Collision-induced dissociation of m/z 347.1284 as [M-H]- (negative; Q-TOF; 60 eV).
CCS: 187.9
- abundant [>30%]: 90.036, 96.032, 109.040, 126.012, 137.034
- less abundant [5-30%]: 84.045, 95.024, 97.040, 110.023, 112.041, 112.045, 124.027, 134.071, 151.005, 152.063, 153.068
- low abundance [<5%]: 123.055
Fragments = 153.068 C7H9N2O2-; 137.034 C6H5N2O2-; 126.012 C6H5ClN-; 110.023 C5H4NO2-; 109.040 C5H5N2O-; 95.024 C4H3N2O-; 90.036 C6H4N-; 84.045 C4H6NO-
Formula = C17H21ClN4O2
Rdbe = 9
Groups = aniline nitrogen, urea, benzene ring, piperazine, aryl chloride
Smiles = CCc1onc(C)c1NC(=O)N1CCN(c2ccccc2Cl)CC1
Name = 4-(2-chlorophenyl)-N-(5-ethyl-3-methyl-1,2-oxazol-4-yl)piperazine-1-carboxamide
